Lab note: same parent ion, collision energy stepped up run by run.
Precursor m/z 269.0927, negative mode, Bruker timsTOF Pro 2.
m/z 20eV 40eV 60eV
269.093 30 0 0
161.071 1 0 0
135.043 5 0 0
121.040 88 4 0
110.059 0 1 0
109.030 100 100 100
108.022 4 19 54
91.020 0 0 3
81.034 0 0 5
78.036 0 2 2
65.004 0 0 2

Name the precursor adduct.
[M-H]-
Annotate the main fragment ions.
121.040 C6H5N2O-, 109.030 C6H5O2-, 108.022 C6H4O2-
Assigned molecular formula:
C15H14N2O3
Translate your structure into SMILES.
C1Oc2ccccc2OC1CNC(=O)c1ccncc1
